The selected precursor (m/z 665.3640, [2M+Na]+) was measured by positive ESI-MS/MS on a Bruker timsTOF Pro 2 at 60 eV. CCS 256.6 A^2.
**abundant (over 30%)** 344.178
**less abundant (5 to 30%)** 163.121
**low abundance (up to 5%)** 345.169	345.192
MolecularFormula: C17H27N3OS. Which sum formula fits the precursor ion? C34H54N6NaO2S2+. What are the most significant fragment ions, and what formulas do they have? 344.178 C17H27N3NaOS+; 163.121 C8H16N2Na+. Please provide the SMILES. CC(CNC(=O)N1CCC(N2CCCC2)C1)Cc1cccs1.
